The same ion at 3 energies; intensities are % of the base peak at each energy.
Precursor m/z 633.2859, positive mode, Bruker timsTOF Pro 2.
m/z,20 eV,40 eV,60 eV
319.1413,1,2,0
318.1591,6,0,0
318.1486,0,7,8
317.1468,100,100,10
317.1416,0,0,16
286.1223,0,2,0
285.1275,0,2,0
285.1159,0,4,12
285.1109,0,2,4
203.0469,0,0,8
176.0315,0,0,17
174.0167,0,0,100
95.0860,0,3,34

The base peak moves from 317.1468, C15H20F3N2O2+, at the lowest energy to 174.0167, C7H3F3NO+, at the highest.
Fragmented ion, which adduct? [2M+H]+
Give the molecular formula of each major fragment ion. 317.1468 C15H20F3N2O2+, 176.0315 C7H5F3NO+, 174.0167 C7H3F3NO+, 95.0860 C7H11+
What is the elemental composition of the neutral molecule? C15H19F3N2O2
Structural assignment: COCC1(C)CCN(C(=O)c2ccc(C(F)(F)F)nc2)CC1
Annotated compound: 5-[4-(methoxymethyl)-4-methylpiperidine-1-carbonyl]-2-(trifluoromethyl)pyridine
